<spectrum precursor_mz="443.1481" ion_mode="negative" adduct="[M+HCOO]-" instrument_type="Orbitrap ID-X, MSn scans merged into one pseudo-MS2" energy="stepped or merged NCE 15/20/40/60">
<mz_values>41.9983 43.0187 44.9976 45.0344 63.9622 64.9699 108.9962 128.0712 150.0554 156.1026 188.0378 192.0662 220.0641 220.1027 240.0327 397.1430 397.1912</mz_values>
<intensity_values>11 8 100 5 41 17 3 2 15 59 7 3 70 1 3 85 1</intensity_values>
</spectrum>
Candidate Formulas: C19H19FN6O3 (-0.9 ppm), C24H21F3O2 (+1.3 ppm), C22H26N2OS2 (+3.1 ppm), C18H26N2O6S (-3.2 ppm), C13H24ClFN6O5 (+4.6 ppm); 72 CHNOPSFCl formulas within 5 ppm
Formula: C18H26N2O6S
Fragments: 397.1430 C18H25N2O6S-, 220.0641 C8H14NO4S-, 156.1026 C8H14NO2-, 150.0554 C8H8NO2-, 64.9699 HO2S-, 63.9622 O2S-, 44.9976 CHO2-, 41.9983 CNO-
Diagnostic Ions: 41.9983 = cyanate
Groups: ester; amide; methoxy; sulfonamide; benzene ring; piperidine
Smiles: CCOC(=O)C1CCN(S(=O)(=O)CCNC(=O)c2ccc(OC)cc2)CC1
